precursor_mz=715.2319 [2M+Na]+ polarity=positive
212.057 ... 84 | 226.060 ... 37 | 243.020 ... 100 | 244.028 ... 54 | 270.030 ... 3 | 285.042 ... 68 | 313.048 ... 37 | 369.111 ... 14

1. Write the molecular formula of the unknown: C15H18N6O2S
2. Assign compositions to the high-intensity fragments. 369.111 C15H18N6NaO2S+
3. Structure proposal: n1nnc(SCc2cn3cccc(C(=O)OC)c3n2)n1C(C)(C)C
4. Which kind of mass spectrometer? Bruker timsTOF Pro 2
5. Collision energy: 60 eV
6. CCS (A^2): 247.2
